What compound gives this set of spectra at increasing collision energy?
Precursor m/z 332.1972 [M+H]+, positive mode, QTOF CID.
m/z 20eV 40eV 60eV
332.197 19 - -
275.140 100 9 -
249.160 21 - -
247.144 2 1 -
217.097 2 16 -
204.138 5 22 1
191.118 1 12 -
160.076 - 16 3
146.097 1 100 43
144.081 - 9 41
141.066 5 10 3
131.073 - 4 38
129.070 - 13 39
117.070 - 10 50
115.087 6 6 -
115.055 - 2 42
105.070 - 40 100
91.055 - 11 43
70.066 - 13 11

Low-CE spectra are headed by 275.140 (C15H19N2O3+); high-CE spectra are headed by 105.070 (C8H9+).
Give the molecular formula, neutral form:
C18H25N3O3
Suggested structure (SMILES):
CC1COC(c2ccccc2)C(C)N1CC(=O)NC(=O)NC1CC1
